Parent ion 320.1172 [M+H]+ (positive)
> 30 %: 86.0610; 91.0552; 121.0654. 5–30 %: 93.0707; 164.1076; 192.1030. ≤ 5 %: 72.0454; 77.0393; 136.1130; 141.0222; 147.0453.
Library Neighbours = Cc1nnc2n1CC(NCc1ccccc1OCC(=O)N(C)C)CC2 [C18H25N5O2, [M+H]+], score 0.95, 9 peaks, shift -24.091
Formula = C16H18ClN3O2
Precursor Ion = C16H19ClN3O2+
Diagnostic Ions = 91.0552 = benzyl/tropylium
Smiles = CN(C)C(=O)COc1ccccc1CNc1cc(Cl)ccn1
Name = 2-(2-{[(4-chloropyridin-2-yl)amino]methyl}phenoxy)-N,N-dimethylacetamide
Instrument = Bruker timsTOF Pro 2
Collision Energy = 40 eV
